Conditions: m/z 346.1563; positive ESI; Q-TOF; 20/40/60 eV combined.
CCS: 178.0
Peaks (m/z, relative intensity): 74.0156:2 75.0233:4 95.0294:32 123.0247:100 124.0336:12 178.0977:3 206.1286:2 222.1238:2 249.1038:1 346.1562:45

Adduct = [M+H]+
Formula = C18H20FN3O3
Smiles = CCc1ocnc1C(=O)N1CCCN(C(=O)c2ccc(F)cc2)CC1
